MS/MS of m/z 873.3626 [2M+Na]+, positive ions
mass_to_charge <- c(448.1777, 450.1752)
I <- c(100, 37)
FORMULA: C24H28ClN3O2
INSTRUMENT: Bruker timsTOF Pro 2
COLLISION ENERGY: 20/40/60 eV combined
CCS: 289.3
